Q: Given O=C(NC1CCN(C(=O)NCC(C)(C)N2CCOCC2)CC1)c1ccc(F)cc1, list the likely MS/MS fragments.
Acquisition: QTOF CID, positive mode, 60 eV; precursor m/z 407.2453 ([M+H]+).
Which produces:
> 30 %:
123.0244 [C7H4FO+]
5–30 %:
84.0808 [C5H10N+] 88.0756 [C4H10NO+] 95.0293 [C6H4F+] 140.0511 [C7H7FNO+]
≤ 5 %:
249.1042 [C13H14FN2O2+]
CCS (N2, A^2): 195.0
